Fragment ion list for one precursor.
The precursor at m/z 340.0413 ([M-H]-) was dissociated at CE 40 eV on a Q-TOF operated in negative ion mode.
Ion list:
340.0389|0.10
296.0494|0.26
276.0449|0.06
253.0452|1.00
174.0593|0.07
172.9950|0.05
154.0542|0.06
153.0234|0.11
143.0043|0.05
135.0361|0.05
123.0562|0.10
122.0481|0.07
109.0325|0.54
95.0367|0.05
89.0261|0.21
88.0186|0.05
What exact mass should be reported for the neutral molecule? 341.0482. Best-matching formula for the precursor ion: C13H11FN3O5S-. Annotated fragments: 296.0494 C12H11FN3O3S-; 253.0452 C11H10FN2O2S-; 123.0562 C6H7N2O-. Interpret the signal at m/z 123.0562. C6H7N2O-. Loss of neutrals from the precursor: CO2 (carbon dioxide) to 296.0494. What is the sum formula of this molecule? C13H12FN3O5S. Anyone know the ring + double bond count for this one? 9. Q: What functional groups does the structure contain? carboxylic acid; amide; aniline nitrogen; sulfonamide; benzene ring; aryl fluoride. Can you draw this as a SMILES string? Cn1cc(S(=O)(=O)Nc2ccc(C(=O)O)c(F)c2)cc1C(N)=O.
